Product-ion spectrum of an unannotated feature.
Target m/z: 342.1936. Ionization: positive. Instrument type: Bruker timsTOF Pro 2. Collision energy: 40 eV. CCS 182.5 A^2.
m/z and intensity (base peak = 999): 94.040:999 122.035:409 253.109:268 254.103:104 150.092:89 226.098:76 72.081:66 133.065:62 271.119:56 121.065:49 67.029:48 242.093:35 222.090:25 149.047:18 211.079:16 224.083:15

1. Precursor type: [M+H]+
2. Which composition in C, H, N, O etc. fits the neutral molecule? C18H23N5O2
3. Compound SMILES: COc1cccc(C(CNC(=O)c2nccnc2N)N2CCCC2)c1
4. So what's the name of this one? 3-amino-N-[2-(3-methoxyphenyl)-2-(pyrrolidin-1-yl)ethyl]pyrazine-2-carboxamide
